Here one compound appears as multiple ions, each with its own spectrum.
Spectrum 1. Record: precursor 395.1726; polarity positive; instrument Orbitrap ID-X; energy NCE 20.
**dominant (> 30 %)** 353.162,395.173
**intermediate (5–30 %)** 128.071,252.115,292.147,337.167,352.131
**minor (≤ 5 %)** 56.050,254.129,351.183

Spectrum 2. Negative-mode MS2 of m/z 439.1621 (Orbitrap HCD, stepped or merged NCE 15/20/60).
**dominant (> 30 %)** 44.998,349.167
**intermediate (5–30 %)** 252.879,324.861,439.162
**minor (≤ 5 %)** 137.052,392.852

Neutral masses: 394.1653 from 395.1726 as [M+H]+; 394.1639 from 439.1621 as [M+HCOO]-.
Formula	C18H23FN4O5
Fragments	from the [M+HCOO]- precursor, 349.167 C17H22FN4O3-; 137.052 C7H6FN2-; 44.998 CHO2-
Class	Diazinanes / Piperazines
Smiles	C1CN(c2ccc(N3CC(CNC(C)=O)OC3=O)cc2F)CCN1C(=O)CO
Name	Eperezolid
